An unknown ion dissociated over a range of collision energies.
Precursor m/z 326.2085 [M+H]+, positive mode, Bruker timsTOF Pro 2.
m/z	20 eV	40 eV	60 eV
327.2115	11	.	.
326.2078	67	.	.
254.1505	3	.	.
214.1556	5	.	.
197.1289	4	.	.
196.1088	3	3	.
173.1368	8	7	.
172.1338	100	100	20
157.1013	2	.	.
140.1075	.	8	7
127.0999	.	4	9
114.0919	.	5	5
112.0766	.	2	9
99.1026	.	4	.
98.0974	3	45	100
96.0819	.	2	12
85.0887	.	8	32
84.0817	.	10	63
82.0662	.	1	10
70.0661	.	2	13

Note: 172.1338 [C9H18NO2+] is the top peak at low CE, replaced by 98.0974 [C6H12N+] once the energy is high.
- Major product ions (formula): 172.1338 C9H18NO2+; 98.0974 C6H12N+; 96.0819 C6H10N+; 85.0887 C5H11N+; 84.0817 C5H10N+; 82.0662 C5H8N+; 70.0661 C4H8N+
- Molecular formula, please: C16H27N3O4
- What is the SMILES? COCC1CN(Cc2noc(C3CCOCC3)n2)CC(C)(C)O1
